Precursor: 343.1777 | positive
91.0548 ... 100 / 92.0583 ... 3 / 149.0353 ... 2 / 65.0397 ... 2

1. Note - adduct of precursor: [M+H]+
2. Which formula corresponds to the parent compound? C18H22N4O3
3. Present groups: amide, urea, benzene ring, pyridine
4. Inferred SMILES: CC(NC(=O)Nc1ccnc(OCc2ccccc2)c1)C(=O)N(C)C
5. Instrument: Bruker timsTOF Pro 2
6. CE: 60 eV
